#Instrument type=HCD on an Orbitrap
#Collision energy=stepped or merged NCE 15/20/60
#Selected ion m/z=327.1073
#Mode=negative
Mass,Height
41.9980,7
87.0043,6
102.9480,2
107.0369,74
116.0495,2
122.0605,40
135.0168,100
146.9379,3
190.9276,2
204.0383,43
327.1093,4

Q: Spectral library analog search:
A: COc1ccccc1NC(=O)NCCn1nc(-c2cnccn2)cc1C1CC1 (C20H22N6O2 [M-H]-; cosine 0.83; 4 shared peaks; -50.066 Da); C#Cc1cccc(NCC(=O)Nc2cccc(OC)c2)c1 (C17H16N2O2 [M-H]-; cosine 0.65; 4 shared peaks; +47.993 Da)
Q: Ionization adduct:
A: [M-H]-
Q: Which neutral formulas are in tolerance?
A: C14H15F3N4O2 (-0.4 ppm), C10H21ClN4O6 (-1.2 ppm), C11H25ClN4OS2 (-3.8 ppm); 31 CHNOPSFCl formulas within 5 ppm
Q: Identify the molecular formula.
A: C14H15F3N4O2
Q: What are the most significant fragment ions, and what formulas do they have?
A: 122.0605 C7H8NO-, 41.9980 CNO-
Q: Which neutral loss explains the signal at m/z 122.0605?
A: C7H6F3N3O
Q: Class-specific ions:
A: 41.9980 = cyanate
Q: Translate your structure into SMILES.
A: COc1cccc(NC(=O)NCCn2ccc(C(F)(F)F)n2)c1
